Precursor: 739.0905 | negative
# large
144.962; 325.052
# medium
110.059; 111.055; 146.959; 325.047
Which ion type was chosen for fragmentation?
[2M-H]-
Mass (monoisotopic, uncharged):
370.0487
Best-fit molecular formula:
C16H16Cl2N2O4
Which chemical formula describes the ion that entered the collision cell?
C32H31Cl4N4O8-
Which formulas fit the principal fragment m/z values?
144.962 C6H3Cl2-; 111.055 C5H7N2O-
How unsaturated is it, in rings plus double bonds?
9
Give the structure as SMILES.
O=C(c1cccc(Cl)c1Cl)N1CCN(C(=O)C2(C(=O)O)CC2)CC1
Instrument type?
Bruker timsTOF Pro 2
Energy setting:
60 eV
Collision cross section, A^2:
249.0
